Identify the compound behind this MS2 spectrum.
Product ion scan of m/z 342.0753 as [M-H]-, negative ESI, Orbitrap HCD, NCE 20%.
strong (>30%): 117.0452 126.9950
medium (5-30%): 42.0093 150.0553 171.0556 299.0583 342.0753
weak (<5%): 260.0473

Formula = C16H14ClN5O2
Smiles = O=C(COc1ccc(Cl)cc1)NCc1nnnn1-c1ccccc1
